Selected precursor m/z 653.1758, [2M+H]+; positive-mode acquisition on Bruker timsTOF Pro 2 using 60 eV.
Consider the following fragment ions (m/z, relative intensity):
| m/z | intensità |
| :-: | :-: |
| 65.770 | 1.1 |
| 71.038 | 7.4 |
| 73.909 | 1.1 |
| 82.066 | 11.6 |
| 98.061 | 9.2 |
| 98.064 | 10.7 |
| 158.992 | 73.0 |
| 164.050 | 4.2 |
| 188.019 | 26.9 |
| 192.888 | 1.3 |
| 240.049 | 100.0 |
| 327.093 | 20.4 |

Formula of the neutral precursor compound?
C13H15FN4O3S
Which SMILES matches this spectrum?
O=S(=O)(c1ccccc1F)N1CCC(O)(Cn2ccnn2)C1
